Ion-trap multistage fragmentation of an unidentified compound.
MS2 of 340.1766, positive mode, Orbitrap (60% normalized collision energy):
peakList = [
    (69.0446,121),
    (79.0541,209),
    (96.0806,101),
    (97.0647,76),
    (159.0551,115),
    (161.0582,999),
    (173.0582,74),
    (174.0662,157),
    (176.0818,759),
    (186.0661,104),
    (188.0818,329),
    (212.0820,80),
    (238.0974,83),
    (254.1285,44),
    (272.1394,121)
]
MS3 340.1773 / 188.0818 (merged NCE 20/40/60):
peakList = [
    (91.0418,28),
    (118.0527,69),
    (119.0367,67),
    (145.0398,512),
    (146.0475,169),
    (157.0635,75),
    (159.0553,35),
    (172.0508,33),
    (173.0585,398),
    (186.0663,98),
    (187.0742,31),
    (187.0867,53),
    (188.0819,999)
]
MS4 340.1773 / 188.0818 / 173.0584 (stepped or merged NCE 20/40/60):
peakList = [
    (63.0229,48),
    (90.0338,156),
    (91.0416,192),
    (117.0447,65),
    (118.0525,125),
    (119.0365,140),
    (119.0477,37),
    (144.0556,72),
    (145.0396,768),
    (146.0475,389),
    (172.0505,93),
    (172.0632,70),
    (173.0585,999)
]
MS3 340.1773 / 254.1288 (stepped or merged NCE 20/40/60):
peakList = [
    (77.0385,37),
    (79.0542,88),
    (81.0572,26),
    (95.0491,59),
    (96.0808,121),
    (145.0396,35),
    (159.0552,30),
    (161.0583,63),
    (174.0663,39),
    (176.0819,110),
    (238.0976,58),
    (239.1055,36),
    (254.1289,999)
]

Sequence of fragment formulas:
C18H22N5O2+, minus C8H12N2O gives C10H10N3O+, minus CH3 gives C9H7N3O+
C18H22N5O2+, minus C3H6N2O gives C15H16N3O+
Note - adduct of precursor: [M+H]+
Formula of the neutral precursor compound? C18H21N5O2
SMILES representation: c1cn(CC2CC(O)C(Nc3ncnc4c(OC)cccc34)C2)cn1
